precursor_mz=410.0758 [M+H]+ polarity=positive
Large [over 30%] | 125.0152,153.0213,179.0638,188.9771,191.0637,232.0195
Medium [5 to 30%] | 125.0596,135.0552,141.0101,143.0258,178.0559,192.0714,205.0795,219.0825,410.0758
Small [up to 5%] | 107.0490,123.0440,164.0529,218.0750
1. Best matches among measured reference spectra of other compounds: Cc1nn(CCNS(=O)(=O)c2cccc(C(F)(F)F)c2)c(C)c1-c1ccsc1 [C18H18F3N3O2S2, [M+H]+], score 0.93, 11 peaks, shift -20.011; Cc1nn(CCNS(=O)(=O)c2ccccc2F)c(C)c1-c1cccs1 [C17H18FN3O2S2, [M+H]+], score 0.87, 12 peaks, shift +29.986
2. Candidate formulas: C18H20ClN3O2S2 (-0.1 ppm), C14H17ClFN3O8 (-0.7 ppm), C20H15ClF3NO3 (-1.8 ppm), C13H21Cl2F3N3O2P (-3.7 ppm); 112 CHNOPSFCl formulas within 5 ppm
3. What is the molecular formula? C18H20ClN3O2S2
4. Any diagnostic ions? 125.0152 = chlorobenzyl
5. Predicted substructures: sulfonamide; benzene ring; thiophene; pyrazole; aryl chloride
6. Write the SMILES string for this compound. Cc1nn(CCNS(=O)(=O)c2cccc(Cl)c2C)c(C)c1-c1ccsc1
7. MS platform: Orbitrap ID-X
8. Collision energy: 45% (normalized)
